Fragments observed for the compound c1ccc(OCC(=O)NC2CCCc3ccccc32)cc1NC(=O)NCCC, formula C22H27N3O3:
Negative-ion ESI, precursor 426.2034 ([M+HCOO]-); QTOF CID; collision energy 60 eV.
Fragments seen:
107.0619 65
108.0459 100
134.0249 6
165.0658 2
